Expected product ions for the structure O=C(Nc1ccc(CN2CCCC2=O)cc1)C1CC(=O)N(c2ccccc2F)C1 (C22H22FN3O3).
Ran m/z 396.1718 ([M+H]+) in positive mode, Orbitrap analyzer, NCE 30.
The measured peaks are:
98.060/1.00 "C5H8NO+"
106.065/0.71 "C7H8N+"
311.120/0.58 "C18H16FN2O2+"
188.071/0.56 "C11H10NO2+"
160.076/0.41 "C10H10NO+"
124.056/0.09 "C7H7FN+"
70.065/0.08 "C4H8N+"
107.049/0.04
178.067/0.03 "C10H9FNO+"
